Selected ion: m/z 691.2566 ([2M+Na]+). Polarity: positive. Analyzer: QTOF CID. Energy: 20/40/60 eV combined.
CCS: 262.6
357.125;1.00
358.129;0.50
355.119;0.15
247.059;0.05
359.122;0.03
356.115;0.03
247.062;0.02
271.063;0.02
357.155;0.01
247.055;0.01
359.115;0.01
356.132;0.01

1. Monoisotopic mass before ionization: 334.1351
2. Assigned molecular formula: C17H22N2O3S
3. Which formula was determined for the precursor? C34H44N4NaO6S2+
4. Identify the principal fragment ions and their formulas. 357.125 C17H22N2NaO3S+
5. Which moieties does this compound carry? amide, thiophene
6. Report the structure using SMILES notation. CCOC1CC(NC(=O)c2cc3sccc3[nH]2)C12CCOCC2
7. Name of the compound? N-{3-ethoxy-7-oxaspiro[3.5]nonan-1-yl}-4H-thieno[3,2-b]pyrrole-5-carboxamide
